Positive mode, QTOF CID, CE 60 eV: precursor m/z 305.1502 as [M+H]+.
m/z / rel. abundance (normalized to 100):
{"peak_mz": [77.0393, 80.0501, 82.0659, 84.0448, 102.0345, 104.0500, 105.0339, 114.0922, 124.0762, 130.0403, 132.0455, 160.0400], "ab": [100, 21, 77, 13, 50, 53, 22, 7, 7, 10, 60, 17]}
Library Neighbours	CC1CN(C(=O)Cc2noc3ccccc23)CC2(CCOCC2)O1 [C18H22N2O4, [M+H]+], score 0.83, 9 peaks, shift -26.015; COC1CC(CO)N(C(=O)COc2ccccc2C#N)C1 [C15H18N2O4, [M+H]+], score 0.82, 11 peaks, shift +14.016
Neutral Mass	304.1423
Candidate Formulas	C8H22ClFN6O3 (+1.1 ppm), C16H20N2O4 (+2.0 ppm), C17H16N6 (-2.4 ppm), C14H25FN2S2 (-4.6 ppm), C13H24N2O4S (-9.1 ppm); 29 CHNOPSFCl formulas within 10 ppm
Formula	C16H20N2O4
Diagnostic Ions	77.0393 = phenyl
Smiles	COCC1CC(OC)CN1C(=O)Cc1noc2ccccc12
Name	2-(1,2-benzoxazol-3-yl)-1-[(2S,4R)-4-methoxy-2-(methoxymethyl)pyrrolidin-1-yl]ethan-1-one
